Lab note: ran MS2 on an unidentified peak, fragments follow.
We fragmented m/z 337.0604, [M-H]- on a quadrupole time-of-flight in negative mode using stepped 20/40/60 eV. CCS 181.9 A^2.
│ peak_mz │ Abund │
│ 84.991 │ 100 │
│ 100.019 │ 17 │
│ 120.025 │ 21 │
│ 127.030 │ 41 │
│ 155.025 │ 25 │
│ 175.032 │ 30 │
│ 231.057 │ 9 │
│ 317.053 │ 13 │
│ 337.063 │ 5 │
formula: C16H10F4N2O2
smiles: N#Cc1ccc(CNC(=O)c2ccccc2OC(F)(F)F)c(F)c1
